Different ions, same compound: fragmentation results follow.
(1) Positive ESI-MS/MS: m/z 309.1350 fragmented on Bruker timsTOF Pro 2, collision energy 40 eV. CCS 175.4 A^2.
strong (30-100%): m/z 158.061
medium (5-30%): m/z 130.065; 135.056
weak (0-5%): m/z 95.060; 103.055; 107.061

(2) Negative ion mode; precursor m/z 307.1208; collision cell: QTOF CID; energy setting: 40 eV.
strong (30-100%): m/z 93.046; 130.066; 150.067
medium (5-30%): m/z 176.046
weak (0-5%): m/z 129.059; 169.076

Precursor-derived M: 308.1277 from 309.1350 as [M+H]+; 308.1281 from 307.1208 as [M-H]-.
1. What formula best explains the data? C17H16N4O2
2. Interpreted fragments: from the [M-H]- precursor, 176.046 C8H6N3O2-, 150.067 C7H8N3O-, 130.066 C9H8N-, 93.046 C5H5N2-
3. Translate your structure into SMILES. Cc1[nH]c2ccccc2c1C(=O)NCC(=O)Nc1ccccn1
